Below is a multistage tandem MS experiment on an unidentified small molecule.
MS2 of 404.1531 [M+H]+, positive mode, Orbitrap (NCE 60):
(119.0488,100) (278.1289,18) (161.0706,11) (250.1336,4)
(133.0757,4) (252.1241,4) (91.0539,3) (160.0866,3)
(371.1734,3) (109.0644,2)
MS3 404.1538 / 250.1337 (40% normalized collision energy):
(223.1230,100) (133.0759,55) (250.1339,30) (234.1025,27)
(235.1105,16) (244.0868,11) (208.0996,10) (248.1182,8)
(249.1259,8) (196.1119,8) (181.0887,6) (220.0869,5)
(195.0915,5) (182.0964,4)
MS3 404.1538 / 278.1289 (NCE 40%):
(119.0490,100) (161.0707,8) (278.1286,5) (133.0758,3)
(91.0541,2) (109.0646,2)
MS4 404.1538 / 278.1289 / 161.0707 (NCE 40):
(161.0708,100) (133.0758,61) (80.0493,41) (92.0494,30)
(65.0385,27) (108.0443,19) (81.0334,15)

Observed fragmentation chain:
C22H22N5OS+, minus C6H6N2OS gives C16H16N3+
C22H22N5OS+, minus C5H6N2S gives C17H16N3O+
Formula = C22H21N5OS
Smiles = Cc1ccc(C(=O)Nc2ccc3c(c2)nc(CSc2nccc(C)n2)n3C)cc1
